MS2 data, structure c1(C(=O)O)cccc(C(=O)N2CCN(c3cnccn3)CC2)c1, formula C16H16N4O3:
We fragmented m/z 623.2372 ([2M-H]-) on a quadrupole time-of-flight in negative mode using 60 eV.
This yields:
over 30%: [120.057 [C6H6N3-],146.061 [C9H8NO-],267.125 [C15H15N4O-]]
5 to 30%: [238.099 [C14H12N3O-],240.114,311.116 [C16H15N4O3-]]
up to 5%: [93.046 [C5H5N2-],128.050 [C9H6N-],158.061 [C10H8NO-],183.057,198.066,212.121]
Collision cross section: 253.2
